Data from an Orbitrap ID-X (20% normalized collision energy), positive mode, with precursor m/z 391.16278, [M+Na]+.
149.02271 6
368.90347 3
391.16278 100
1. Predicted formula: C21H24N2O4
2. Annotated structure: CC1(C)OC(C(=O)NCc2ccccc2)C(C(=O)NCc2ccccc2)O1
